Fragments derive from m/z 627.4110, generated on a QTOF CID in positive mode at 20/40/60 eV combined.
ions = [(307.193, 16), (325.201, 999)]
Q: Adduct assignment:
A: [2M+Na]+
Q: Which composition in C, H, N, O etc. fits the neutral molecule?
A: C17H26N4O
